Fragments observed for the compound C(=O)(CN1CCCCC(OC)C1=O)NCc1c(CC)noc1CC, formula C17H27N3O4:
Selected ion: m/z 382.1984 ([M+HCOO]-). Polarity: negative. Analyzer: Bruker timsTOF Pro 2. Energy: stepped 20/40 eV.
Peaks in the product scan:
above 30% of base peak: 199.108, 336.190. 5-30%: 167.084.
